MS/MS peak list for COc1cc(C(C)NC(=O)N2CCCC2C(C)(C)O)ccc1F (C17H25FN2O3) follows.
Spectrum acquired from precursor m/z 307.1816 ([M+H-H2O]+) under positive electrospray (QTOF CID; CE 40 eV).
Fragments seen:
153.0720 46
138.0483 15
123.0607 2
121.0464 3
112.1129 100
103.0548 7
97.0893 5
96.0813 4
95.0862 4
84.0810 7
Collision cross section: 173.3
